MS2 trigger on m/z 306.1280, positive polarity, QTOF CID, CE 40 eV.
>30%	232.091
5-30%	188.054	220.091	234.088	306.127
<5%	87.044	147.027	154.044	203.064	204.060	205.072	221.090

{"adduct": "[M+H]+", "formula": "C15H19N3O2S", "groups": "ester; methoxy; aniline nitrogen; thiophene; pyrimidine", "smiles": "C(=O)(CCNc1ncnc2sc3c(c12)CCCCC3)OC", "name": "methyl 3-({8-thia-4,6-diazatricyclo[7.5.0.0,2,7]tetradeca-1(9),2,4,6-tetraen-3-yl}amino)propanoate"}
